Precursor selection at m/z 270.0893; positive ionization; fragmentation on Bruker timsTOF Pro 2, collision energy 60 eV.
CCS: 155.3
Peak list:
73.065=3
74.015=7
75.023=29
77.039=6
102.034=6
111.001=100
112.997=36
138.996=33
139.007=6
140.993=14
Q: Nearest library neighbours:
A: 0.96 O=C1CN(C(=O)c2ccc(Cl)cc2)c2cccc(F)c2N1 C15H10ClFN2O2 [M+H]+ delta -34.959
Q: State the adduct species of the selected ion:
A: [M+H]+
Q: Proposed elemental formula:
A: C13H16ClNO3
Q: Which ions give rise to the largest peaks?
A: 138.996 C7H4ClO+, 111.001 C6H4Cl+, 102.034 C7H4N+, 77.039 C6H5+, 75.023 C6H3+, 74.015 C6H2+, 73.065 C4H9O+
Q: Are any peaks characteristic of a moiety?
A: 77.039 = phenyl
Q: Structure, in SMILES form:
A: CCC(C)(CC(=O)O)NC(=O)c1ccccc1Cl
Q: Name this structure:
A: 3-[(2-chlorophenyl)formamido]-3-methylpentanoic acid
